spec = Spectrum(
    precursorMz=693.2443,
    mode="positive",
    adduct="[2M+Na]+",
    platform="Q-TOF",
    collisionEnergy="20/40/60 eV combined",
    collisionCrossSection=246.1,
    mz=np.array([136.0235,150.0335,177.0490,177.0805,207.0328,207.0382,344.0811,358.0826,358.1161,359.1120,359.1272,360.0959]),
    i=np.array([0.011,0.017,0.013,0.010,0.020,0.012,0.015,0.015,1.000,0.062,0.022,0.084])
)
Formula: C19H17N3O3
Smiles: O=C(NCc1ccc(N2CCOC2=O)cc1)c1cc2ccccc2[nH]1
